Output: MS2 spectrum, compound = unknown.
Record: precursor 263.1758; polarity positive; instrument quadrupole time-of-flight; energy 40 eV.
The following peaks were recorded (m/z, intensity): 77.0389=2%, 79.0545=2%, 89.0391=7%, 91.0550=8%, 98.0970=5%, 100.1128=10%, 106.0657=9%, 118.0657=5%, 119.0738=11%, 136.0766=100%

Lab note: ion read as [M+H]+, so M = 263.1758 - 1.0073 = 262.1685 Da.
Filtering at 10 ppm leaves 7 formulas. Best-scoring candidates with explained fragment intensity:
C8H22N8S -1.1 ppm, 11%
C15H22N2O2 +1.5 ppm, 100%
C10H23ClN6 +4.8 ppm, 73%
C8H19FN8O +7.4 ppm, 18%
Highest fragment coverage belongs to C15H22N2O2, which deviates by +1.5 ppm and has RDBE 6.
Assign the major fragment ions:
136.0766 C8H10NO+, loss of C7H13NO
119.0738 C8H9N+, loss of C7H14NO2
118.0657 C8H8N+, loss of C7H15NO2
106.0657 C7H8N+, loss of C8H15NO2
100.1128 C6H14N+, loss of C9H9NO2
98.0970 C6H12N+, loss of C9H11NO2
91.0550 C7H7+, loss of C8H16N2O2; benzyl/tropylium
89.0391 C7H5+, loss of C8H18N2O2
Rough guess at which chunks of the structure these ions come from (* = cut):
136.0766 *CNc1cccc(CO)c1
119.0738 *CNc1cccc(C*)c1
118.0657 *CNc1cccc(C*)c1
100.1128 *N1CCCCCC1
The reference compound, O=C(CNc1cccc(CO)c1)N1CCCCCC1, has the formula C15H22N2O2.
